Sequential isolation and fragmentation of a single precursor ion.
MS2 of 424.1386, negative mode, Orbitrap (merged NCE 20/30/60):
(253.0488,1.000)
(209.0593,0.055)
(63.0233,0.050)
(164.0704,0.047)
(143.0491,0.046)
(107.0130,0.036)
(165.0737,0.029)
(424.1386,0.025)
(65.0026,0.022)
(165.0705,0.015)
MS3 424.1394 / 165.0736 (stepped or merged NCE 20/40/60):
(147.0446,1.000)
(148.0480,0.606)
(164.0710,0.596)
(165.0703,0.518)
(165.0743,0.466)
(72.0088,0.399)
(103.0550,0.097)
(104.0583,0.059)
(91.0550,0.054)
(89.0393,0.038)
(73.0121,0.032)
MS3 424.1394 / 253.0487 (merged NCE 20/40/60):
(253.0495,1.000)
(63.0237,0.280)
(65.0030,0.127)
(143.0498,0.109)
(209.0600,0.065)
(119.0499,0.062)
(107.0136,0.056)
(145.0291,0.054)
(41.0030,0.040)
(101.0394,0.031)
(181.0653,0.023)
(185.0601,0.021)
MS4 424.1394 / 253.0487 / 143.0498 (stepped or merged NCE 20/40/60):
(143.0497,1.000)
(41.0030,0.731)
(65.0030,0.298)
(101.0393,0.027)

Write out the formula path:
C23H22NO7-, minus C8H13NO3 gives C15H9O4-
Q: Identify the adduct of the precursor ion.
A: [M-H]-
Q: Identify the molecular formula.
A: C23H23NO7
Q: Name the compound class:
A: Flavones
Q: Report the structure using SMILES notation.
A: c12c(O)cc(OCC(=O)NC(CC(C)C)C(=O)O)cc1oc(-c1ccccc1)cc2=O
